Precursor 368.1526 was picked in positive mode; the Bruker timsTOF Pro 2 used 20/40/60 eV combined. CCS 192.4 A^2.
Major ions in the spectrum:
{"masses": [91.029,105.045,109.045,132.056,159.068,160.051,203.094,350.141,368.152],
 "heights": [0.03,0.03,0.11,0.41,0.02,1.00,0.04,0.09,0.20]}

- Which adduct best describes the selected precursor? [M+H]+
- What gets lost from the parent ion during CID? H2O (water) to 350.141
- Based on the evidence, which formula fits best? C19H18FN5O2
- Structure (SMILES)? Cn1cnc2cc(C(=O)NC3CCN(Cc4ccc(F)cc4)C3=O)cnc21
